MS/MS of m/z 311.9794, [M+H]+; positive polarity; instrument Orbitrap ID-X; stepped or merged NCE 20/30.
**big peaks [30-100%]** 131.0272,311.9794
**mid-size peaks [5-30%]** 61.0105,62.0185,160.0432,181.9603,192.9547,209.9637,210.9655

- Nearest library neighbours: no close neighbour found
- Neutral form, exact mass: 310.9728
- What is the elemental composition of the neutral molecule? C11H10BrN3OS
- Annotated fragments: 181.9603 C7H5BrN+, 131.0272 C4H7N2OS+, 62.0185 C2H6S+, 61.0105 C2H5S+
- Structural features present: thioether, benzene ring, aryl bromide
- Top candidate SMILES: CC1SC(NN=Cc2cccc(Br)c2)=NC1=O
